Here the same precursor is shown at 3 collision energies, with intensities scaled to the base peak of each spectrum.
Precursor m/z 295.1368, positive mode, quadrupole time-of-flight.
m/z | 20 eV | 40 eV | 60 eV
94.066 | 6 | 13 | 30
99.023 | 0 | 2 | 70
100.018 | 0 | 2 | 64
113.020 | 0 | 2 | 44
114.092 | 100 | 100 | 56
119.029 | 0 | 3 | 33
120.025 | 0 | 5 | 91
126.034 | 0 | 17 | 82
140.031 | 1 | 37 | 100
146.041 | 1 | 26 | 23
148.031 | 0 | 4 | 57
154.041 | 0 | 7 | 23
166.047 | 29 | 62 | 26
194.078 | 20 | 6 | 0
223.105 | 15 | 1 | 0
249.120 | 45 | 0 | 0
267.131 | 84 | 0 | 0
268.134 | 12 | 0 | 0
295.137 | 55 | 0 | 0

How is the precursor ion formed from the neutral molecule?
[M+H]+
Exercise: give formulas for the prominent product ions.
114.092 C6H12NO+; 113.020 C6H3F2+
Identify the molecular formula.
C14H16F2N4O
Annotated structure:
OC1CCN(Cc2cn(-c3c(F)cccc3F)nn2)CC1
